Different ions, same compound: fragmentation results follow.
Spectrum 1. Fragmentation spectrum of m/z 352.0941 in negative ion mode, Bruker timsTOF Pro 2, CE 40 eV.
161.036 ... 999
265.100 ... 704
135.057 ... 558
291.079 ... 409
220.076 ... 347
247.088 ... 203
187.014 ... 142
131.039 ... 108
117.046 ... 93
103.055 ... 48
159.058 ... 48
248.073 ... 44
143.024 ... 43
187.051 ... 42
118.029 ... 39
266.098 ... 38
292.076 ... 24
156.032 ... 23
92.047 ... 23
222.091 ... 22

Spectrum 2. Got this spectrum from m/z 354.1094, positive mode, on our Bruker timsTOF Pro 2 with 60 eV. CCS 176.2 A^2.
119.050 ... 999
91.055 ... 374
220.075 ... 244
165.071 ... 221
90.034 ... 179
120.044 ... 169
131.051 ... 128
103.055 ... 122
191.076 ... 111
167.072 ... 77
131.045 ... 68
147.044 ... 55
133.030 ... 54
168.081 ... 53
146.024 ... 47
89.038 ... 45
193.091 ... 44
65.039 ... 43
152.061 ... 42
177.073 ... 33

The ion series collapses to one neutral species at 353.1014 from 352.0941 as [M-H]-; 353.1021 from 354.1094 as [M+H]+.
FORMULA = C18H15N3O5
FRAGMENTS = from the [M-H]- precursor, 291.079 C17H11N2O3-; 265.100 C16H13N2O2-; 220.076 C15H10NO-; 161.036 C8H5N2O2-; 135.057 C7H7N2O-
SMILES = NC(=O)NC(=O)c1cccc(NC(=O)C2Cc3ccccc3C(=O)O2)c1
